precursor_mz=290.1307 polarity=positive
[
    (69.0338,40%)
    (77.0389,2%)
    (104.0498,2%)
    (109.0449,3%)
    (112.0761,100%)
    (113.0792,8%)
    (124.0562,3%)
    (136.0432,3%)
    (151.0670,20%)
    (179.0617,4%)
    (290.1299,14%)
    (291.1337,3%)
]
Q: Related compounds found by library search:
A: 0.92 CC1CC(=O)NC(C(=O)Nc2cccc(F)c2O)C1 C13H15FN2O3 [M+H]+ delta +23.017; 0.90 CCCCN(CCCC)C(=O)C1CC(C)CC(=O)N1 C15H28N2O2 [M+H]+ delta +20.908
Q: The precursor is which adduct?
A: [M+H]+
Q: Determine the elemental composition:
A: C15H16FN3O2
Q: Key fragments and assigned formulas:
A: 151.0670 C8H8FN2+, 112.0761 C6H10NO+, 69.0338 C4H5O+
Q: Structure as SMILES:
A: Cc1ccc(-c2noc(C3CC(C)CC(=O)N3)n2)c(F)c1
Q: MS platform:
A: Bruker timsTOF Pro 2
Q: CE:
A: stepped 20/40/60 eV
Q: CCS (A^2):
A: 172.4
